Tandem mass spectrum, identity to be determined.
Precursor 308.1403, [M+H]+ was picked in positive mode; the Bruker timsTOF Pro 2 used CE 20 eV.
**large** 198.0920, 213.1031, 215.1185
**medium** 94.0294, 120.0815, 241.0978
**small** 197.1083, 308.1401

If [M+H]+ is correct, the neutral compound is 308.1403 - 1.0073 = 307.1330 Da.
Only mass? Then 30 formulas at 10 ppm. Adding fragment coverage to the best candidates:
C10H19ClFN7O +2.1 ppm, 100%
C18H17N3O2 +3.1 ppm, 100%
C8H15F2N9O2 +4.4 ppm, 100%
Coverage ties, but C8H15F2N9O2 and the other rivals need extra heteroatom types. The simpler C18H17N3O2 is right (+3.1 ppm; RDBE 12).
The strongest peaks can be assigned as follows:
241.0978 C14H13N2O2+, loss of C4H5N
215.1185 C13H15N2O+, loss of C5H3NO
213.1031 C13H13N2O+, loss of C5H5NO
198.0920 C13H12NO+, loss of C5H6N2O
120.0815 C8H10N+, loss of C10H8N2O2
Interpreted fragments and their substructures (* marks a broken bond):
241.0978 *C(=O)NC(Cn1ccccc1=O)c1ccccc1
198.0920 *C(Cn1ccccc1=O)c1ccccc1
120.0815 *CC(N*)c1ccccc1
Conclusion: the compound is O=C(NC(Cn1ccccc1=O)c1ccccc1)c1ccc[nH]1, formula C18H17N3O2.
Note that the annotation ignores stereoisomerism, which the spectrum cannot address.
